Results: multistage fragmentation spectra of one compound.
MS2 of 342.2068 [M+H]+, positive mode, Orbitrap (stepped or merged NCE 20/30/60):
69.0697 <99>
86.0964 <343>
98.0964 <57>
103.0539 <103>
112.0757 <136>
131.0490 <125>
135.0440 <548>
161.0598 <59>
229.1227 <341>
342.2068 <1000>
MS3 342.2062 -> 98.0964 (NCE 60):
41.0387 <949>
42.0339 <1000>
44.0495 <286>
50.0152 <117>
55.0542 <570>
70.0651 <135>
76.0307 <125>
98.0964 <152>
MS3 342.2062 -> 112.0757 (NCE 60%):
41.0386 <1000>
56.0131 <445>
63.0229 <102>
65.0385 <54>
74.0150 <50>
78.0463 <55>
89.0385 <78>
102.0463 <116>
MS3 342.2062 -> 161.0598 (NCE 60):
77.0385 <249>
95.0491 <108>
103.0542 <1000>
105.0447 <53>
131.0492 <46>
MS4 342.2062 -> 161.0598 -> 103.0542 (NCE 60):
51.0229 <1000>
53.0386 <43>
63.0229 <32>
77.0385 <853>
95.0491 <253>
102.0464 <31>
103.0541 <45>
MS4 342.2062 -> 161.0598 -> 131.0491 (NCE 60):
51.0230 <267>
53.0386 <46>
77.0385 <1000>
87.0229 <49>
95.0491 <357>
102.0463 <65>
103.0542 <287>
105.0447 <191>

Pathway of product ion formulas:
C21H28NO3+ -(C15H16O3)-> C6H12N+
C21H28NO3+ -(C15H18O2)-> C6H10NO+
C21H28NO3+ -(C11H19NO)-> C10H9O2+ -(C2H2O2)-> C8H7+
C21H28NO3+ -(C11H19NO)-> C10H9O2+ -(CH2O)-> C9H7O+
{"formula": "C21H27NO3", "class": "Organoheterocyclic compounds > Benzodioxoles", "np_class": "Alkaloids; Lysine alkaloids; Piperidine alkaloids", "name": "Pipernonaline", "smiles": "O=C(C=CCCCCC=Cc1ccc2c(c1)OCO2)N1CCCCC1"}
